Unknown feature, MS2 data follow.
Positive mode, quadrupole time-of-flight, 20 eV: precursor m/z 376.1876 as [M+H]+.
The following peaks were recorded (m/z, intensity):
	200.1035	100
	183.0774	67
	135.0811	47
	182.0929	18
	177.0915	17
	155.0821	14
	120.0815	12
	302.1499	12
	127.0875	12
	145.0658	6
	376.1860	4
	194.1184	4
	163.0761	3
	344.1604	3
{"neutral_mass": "375.1794", "precursor_ion": "C19H26N3O5+", "fragments": "302.1499 C16H20N3O3+, 200.1035 C8H14N3O3+, 183.0774 C8H11N2O3+, 182.0929 C8H12N3O2+, 177.0915 C11H13O2+, 155.0821 C7H11N2O2+, 135.0811 C9H11O+, 120.0815 C8H10N+", "formula": "C19H25N3O5", "rdbe": "9", "groups": "ester; amide; lactam; methoxy; benzene ring; piperazine", "smiles": "CCN1CCN(CC(=O)NC(CC(=O)OC)c2ccc(C)cc2)C(=O)C1=O"}
